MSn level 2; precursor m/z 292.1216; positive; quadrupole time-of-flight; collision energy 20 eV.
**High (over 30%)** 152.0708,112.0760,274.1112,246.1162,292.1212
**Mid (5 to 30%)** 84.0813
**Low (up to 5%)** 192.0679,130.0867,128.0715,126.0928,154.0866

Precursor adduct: [M+H]+. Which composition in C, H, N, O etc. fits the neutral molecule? C12H21NO5S. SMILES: CC(C)CS(=O)(=O)CC(=O)N1CCCC(C(=O)O)C1.
